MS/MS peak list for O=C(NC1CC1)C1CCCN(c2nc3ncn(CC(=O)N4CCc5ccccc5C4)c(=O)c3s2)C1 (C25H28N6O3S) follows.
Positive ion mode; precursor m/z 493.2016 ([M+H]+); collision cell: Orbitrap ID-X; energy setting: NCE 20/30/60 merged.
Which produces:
360.1120 100
275.0598 23
132.0806 19
493.2024 16
247.0647 15
94.0649 15
67.0540 14
146.0962 12
332.1176 12
245.0490 10
209.9969 9
436.1436 8
303.0547 6
134.0963 6
154.0067 4
200.0123 4
53.0384 4
293.0701 3
182.0018 3
130.0650 3
